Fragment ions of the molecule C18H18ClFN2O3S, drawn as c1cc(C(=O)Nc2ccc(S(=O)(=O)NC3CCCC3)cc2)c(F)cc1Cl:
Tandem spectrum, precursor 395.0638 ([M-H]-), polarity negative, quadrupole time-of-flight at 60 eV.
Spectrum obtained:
ms2 = [
    (63.9637,48,"O2S-"),
    (104.0381,49),
    (105.0452,30),
    (108.9855,999,"C6H2Cl-"),
    (118.0304,72,"C7H4NO-"),
    (128.9917,780,"C6H3ClF-"),
    (133.0412,119),
    (148.0434,38,"C5H10NO2S-"),
    (181.9920,22,"C7H4NO3S-"),
    (197.0025,63,"C7H5N2O3S-"),
    (199.0866,55),
    (201.1025,41),
    (222.0583,26),
    (228.0200,24,"C13H7ClNO-"),
    (265.0639,58)
]
Collision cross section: 196.9
